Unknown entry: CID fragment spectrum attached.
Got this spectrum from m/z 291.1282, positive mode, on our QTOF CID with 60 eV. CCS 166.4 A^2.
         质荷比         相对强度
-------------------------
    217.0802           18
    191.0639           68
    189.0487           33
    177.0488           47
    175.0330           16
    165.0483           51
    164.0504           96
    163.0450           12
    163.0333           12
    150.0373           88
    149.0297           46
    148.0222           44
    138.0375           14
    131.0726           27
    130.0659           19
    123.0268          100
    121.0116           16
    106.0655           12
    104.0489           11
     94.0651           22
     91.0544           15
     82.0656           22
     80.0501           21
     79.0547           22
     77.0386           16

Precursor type [M+H]+; M(neutral) = 291.1282 - 1.0073 = 290.1209 Da.
A 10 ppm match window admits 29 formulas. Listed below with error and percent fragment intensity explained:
C11H19FN4O2S -1.2 ppm, 60%
C14H18N4OS +2.7 ppm, 89%
C13H20ClFN2O2 +4.1 ppm, 61%
C11H16F2N4O3 +6.5 ppm, 85%
Fragment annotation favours C14H18N4OS, with a +2.7 ppm error and RDBE of 8.
Assigned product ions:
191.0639 C10H11N2S+, loss of C4H8N2O
177.0488 C9H9N2S+, loss of C5H10N2O
165.0483 C8H9N2S+, loss of C6H10N2O
150.0373 C8H8NS+, loss of C6H11N3O
149.0297 C8H7NS+, loss of C6H12N3O
Annotated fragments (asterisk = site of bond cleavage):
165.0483 *N(*)c1nc2cccc(C)c2s1
150.0373 *c1nc2cccc(C)c2s1
149.0297 *c1nc2cccc(C)c2s1
We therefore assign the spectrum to Cc1cccc2nc(N3CCN(CC(N)=O)CC3)sc12, a compound of formula C14H18N4OS.
